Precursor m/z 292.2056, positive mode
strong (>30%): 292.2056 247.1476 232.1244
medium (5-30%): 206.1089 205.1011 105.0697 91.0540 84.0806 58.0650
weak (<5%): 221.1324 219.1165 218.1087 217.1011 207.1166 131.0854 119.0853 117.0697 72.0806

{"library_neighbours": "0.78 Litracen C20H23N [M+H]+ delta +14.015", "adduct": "[M+H]+", "neutral_mass": "291.1987", "candidate_formulas": "C11H23F2N7 (+0.1 ppm), C13H29N3O2S (+0.9 ppm), C21H25N (-1.3 ppm)", "formula": "C21H25N", "precursor_ion": "C21H26N+", "fragments": "247.1476 C19H19+, 232.1244 C18H16+, 206.1089 C16H14+, 205.1011 C16H13+, 117.0697 C9H9+, 105.0697 C8H9+, 84.0806 C5H10N+, 58.0650 C3H8N+", "neutral_losses": "C2H7N (dimethylamine or ethylamine) to 247.1476", "diagnostic_ions": "58.0650 = dimethyliminium", "class": "Benzenoids / Anthracenes", "name": "Melitracen", "smiles": "c1cccc2c1C(=CCCN(C)C)c1ccccc1C2(C)C", "instrument": "Orbitrap ID-X", "collision_energy": "NCE 30"}
